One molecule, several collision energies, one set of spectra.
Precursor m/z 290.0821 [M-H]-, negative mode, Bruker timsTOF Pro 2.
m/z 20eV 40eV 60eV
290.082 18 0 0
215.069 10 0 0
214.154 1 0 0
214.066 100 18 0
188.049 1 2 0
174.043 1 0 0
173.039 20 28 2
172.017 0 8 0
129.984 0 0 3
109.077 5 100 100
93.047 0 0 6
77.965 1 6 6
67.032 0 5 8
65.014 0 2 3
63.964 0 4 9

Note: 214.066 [C8H12N3O2S-] is the top peak at low CE, replaced by 109.077 [C6H9N2-] once the energy is high.
Fragmentation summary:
214.066 C8H12N3O2S-, 173.039 C6H9N2O2S-, 109.077 C6H9N2-
Which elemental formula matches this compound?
C10H17N3O5S
Structural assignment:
COCC(NS(=O)(=O)c1cnn(C(C)C)c1)C(=O)O
Give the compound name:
3-methoxy-2-[1-(propan-2-yl)-1H-pyrazole-4-sulfonamido]propanoic acid
